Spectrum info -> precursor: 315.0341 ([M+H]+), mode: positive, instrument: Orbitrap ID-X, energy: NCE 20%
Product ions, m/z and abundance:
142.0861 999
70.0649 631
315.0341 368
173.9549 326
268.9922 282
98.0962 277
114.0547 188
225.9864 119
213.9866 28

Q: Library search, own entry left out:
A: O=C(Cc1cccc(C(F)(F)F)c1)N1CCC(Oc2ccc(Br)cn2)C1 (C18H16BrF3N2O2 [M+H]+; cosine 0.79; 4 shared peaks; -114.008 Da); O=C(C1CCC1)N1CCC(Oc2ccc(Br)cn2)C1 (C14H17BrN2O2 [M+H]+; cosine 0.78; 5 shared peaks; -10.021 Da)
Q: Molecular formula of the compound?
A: C12H15BrN2O3
Q: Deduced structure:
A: CCOC(=O)N1CCC(Oc2ccc(Br)cn2)C1
